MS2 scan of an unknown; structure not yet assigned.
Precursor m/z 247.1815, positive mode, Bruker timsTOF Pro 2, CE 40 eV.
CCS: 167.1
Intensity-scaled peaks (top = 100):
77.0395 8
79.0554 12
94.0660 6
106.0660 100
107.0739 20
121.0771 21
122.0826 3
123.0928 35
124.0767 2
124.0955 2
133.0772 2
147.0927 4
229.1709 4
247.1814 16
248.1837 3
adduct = [M+H]+
formula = C15H22N2O
smiles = Cc1ccc(CNC(=O)CCC2CCCC2)cn1
name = 3-cyclopentyl-N-[(6-methylpyridin-3-yl)methyl]propanamide
